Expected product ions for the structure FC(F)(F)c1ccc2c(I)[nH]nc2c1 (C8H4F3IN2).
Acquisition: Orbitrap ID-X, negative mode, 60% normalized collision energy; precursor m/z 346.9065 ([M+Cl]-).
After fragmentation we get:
mz_values <- c(126.905, 183.018, 310.931, 184.026, 115.030)
intensity_values <- c(100, 42, 23, 13, 5)
ion <- c("I-", "C8H2F3N2-", "C8H3F3IN2-", "C8H3F3N2-", "C7H3N2-")
